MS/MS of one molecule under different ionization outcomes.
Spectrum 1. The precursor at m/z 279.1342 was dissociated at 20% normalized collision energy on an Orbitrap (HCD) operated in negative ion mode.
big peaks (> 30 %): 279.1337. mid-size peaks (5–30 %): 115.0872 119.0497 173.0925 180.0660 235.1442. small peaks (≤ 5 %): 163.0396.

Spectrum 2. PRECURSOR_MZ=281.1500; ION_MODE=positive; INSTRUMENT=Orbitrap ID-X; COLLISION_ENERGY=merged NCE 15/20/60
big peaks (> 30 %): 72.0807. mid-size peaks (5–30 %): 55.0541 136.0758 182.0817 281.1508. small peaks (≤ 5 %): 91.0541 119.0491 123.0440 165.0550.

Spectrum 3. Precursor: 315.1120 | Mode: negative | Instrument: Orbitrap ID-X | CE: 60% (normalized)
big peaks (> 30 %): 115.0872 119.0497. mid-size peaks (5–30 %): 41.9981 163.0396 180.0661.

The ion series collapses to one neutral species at 280.1415 from 279.1342 as [M-H]-, 280.1427 from 281.1500 as [M+H]+, 280.1426 from 315.1120 as [M+Cl]-.
- Formula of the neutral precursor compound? C14H20N2O4
- Propose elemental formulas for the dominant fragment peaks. from the [M+Cl]- precursor, 180.0661 C9H10NO3-, 163.0396 C9H7O3-, 119.0497 C8H7O-, 115.0872 C5H11N2O-, 41.9981 CNO-
- Putative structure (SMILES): CC(C)C(N)C(=O)NC(Cc1ccc(O)cc1)C(=O)O
- What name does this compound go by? Val-Tyr
